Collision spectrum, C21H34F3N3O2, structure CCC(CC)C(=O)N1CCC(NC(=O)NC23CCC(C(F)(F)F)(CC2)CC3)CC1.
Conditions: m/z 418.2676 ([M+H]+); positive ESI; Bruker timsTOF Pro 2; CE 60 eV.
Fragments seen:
DOMINANT (> 30 %): 135.042 [C6H6F3+],84.081 [C5H10N+] | INTERMEDIATE (5–30 %): 177.089 [C9H12F3+],127.087 [C6H11N2O+],115.036,101.108 [C5H13N2+],71.086 [C5H11+] | MINOR (≤ 5 %): 157.083 [C9H11F2+]
CCS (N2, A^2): 203.6
